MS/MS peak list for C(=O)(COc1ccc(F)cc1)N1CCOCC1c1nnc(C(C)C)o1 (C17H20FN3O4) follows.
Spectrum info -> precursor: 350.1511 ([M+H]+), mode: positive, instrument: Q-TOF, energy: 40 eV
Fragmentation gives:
strong (>30%): 125.040 [C7H6FO+] 127.063 [C6H9NO2+]
medium (5-30%): 86.061 [C4H8NO+] 95.030 [C6H4F+] 97.045 [C6H6F+] 98.061 [C5H8NO+] 113.072 [C5H9N2O+] 238.088 [C12H13FNO3+]
CCS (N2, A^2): 174.7
